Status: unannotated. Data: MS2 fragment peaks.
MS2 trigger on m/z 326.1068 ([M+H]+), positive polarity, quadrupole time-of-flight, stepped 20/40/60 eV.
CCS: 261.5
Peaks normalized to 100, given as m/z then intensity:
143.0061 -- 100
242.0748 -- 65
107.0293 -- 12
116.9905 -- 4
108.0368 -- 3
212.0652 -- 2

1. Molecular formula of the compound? C15H17ClFN3O2
2. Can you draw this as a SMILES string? Cc1noc(C2C(C)OCCN2Cc2cccc(Cl)c2F)n1
3. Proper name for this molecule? (2R,3S)-4-[(3-chloro-2-fluorophenyl)methyl]-2-methyl-3-(3-methyl-1,2,4-oxadiazol-5-yl)morpholine
